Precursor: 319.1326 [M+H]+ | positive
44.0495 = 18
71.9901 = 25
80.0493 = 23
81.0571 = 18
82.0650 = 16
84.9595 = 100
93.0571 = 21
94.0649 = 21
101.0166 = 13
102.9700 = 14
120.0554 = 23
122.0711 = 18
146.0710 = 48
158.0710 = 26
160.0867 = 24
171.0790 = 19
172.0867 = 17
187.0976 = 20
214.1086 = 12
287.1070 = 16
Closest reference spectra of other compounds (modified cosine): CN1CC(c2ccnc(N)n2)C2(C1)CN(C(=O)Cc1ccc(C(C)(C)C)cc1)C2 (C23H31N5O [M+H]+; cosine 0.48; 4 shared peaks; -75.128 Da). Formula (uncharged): C14H18N6OS. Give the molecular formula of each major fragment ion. 160.0867 C9H10N3+; 158.0710 C9H8N3+; 146.0710 C8H8N3+; 120.0554 C6H6N3+; 80.0493 C5H6N+. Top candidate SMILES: COCc1nsc(N2CC3CN(c4cnccn4)CC3C2)n1. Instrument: Orbitrap ID-X. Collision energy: NCE 60.
